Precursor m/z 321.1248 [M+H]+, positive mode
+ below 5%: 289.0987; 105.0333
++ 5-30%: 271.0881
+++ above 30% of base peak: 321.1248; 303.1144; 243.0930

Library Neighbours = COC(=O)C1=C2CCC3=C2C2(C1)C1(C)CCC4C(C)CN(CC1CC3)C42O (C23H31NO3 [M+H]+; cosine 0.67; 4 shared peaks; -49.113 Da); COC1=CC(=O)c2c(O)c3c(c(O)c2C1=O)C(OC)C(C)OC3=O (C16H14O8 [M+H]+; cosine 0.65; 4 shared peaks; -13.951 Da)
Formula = C16H17FN2O4
Fragments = 303.1144 C16H16FN2O3+; 271.0881 C15H12FN2O2+; 243.0930 C14H12FN2O+
Class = Benzene and substituted derivatives / Halobenzenes
Groups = ester; alcohol; methoxy; benzene ring; pyrazole; aryl fluoride
Smiles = COC(=O)C1C(c2cccc(F)c2)c2c([nH][nH]c2=O)CC1(C)O
Instrument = Orbitrap ID-X
Collision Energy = NCE 20
